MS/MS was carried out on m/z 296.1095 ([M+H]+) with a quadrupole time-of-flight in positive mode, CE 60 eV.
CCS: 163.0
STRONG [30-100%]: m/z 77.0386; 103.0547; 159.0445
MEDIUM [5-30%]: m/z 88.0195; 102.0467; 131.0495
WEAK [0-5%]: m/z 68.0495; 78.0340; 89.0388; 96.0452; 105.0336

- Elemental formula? C15H15F2NO3
- What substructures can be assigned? amide, benzene ring, pyrrolidine, furan
- Annotation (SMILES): c1cccc2c(C(=O)N3CCC(OC(F)F)C3)c(C)oc12
